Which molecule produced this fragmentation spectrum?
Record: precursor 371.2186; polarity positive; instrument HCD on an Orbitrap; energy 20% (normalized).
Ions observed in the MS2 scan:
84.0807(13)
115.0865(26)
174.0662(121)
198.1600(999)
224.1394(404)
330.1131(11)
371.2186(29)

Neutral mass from [M+H]+: 371.2186 - 1.0073 = 370.2113 Da.
Within 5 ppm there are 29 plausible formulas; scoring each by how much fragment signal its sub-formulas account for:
C19H26N6O2 -1.1 ppm, 99%
C10H28FN10O2P -1.4 ppm, 92%
C16H27FN6O3 -4.2 ppm, 92%
Taking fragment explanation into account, C19H26N6O2 ranks highest (-1.1 ppm; RDBE 10).
Interpretation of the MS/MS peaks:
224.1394 C11H18N3O2+, loss of C8H9N3
198.1600 C10H20N3O+, loss of C9H7N3O
174.0662 C9H8N3O+, loss of C10H19N3O
Best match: CCN1CCN(C2CCN(C(=O)Nc3ccc(C)c4cn[nH]c34)CC2)C1=O [C19H26N6O2]
